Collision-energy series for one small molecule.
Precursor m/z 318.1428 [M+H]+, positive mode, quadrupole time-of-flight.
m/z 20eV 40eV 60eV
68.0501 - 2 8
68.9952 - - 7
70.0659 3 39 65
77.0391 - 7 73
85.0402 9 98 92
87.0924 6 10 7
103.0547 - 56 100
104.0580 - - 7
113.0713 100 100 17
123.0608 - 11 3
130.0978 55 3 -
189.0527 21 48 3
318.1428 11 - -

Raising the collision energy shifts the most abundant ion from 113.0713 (C5H9N2O+) to 103.0547 (C8H7+).
fragments	189.0527 C9H8F3O+, 130.0978 C5H12N3O+, 113.0713 C5H9N2O+, 103.0547 C8H7+, 87.0924 C4H11N2+, 85.0402 C3H5N2O+, 77.0391 C6H5+, 70.0659 C4H8N+
formula	C14H18F3N3O2
smiles	CC(NC(=O)N1CCC(N)C1)c1cccc(OC(F)(F)F)c1
